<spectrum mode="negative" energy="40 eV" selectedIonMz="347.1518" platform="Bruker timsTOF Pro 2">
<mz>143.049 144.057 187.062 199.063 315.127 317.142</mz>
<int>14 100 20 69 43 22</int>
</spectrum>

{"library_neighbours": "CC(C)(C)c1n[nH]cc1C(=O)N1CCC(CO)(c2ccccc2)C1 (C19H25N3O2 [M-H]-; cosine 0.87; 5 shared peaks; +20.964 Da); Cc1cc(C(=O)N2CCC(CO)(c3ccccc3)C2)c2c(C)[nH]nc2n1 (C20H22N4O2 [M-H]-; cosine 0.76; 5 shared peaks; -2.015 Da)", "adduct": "[M-H]-", "formula": "C20H20N4O2", "smiles": "O=C(c1ccc(-c2ncn[nH]2)cc1)N1CCC(CO)(c2ccccc2)C1"}
